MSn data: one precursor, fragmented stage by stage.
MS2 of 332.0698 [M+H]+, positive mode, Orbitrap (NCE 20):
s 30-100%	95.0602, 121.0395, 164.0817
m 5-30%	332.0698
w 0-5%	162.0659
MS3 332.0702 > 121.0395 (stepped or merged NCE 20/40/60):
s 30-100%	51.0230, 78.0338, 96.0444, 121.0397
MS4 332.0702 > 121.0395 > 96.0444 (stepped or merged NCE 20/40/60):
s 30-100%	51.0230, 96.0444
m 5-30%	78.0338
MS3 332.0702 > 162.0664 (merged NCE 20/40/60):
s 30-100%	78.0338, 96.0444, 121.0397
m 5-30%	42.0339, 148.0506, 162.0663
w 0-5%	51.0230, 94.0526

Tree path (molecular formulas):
C15H14N3O4S+ -(C9H9NO3S)-> C6H5N2O+
C15H14N3O4S+ -(C7H6O3S)-> C8H8N3O+
{"formula": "C15H13N3O4S", "smiles": "CN1C(C(=O)Nc2ccccn2)=C(O)c2ccccc2S1(=O)=O", "name": "piroxicam"}
